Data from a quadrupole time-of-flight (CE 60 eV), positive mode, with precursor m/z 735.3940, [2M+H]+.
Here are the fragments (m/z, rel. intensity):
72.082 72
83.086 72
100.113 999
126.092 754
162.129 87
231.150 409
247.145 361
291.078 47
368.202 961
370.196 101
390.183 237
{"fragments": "231.150 C14H19N2O+, 126.092 C7H12NO+, 100.113 C6H14N+, 83.086 C6H11+, 72.082 C4H10N+", "formula": "C18H29N3O3S", "groups": "sulfonamide, urea, benzene ring, piperidine", "smiles": "CCN(CC)S(=O)(=O)c1ccc(CNC(=O)N2CCC(C)CC2)cc1"}
